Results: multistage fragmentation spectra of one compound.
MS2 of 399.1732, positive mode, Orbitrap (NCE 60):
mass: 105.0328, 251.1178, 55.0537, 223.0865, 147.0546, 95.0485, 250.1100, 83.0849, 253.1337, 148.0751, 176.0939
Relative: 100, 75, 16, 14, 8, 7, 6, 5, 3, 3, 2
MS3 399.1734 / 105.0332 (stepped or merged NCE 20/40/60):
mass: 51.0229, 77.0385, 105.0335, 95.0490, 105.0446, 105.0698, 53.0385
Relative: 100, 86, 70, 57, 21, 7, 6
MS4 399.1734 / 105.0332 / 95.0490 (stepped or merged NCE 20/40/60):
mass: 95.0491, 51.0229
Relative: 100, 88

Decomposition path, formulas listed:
C22H27N2O3S+, minus C15H22N2O2S gives C7H5O+
adduct: [M+H]+
formula: C22H26N2O3S
smiles: O=C(c1ccccc1)N1CCCc2ccc(NS(=O)(=O)C3CCCCC3)cc21
